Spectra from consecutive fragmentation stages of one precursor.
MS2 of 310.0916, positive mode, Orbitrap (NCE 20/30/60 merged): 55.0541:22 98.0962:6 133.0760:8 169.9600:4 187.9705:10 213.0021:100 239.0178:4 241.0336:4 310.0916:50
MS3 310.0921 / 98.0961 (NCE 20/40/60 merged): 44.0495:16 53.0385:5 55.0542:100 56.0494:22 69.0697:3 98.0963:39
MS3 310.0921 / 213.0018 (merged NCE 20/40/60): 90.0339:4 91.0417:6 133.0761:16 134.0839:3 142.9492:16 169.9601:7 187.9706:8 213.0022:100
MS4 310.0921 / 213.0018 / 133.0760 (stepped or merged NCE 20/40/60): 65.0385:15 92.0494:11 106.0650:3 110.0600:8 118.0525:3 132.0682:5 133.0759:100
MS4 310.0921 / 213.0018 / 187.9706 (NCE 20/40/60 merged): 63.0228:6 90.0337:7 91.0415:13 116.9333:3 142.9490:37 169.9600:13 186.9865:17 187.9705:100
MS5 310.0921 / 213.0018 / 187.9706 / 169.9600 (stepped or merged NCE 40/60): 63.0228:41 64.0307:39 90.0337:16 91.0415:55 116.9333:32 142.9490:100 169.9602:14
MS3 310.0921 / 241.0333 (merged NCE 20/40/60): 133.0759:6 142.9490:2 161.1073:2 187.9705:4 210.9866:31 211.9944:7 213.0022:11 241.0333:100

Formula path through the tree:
C14H21BrN3+, minus C8H9BrN2 gives C6H12N+
C14H21BrN3+, minus C6H11N gives C8H10BrN2+, minus BrH gives C8H9N2+
C14H21BrN3+, minus C4H7N gives C10H14BrN2+
{"adduct": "[M+H]+", "formula": "C14H20BrN3", "smiles": "c1(N2CCN(CC3CC3)CC2)ccc(Br)c(C)n1"}
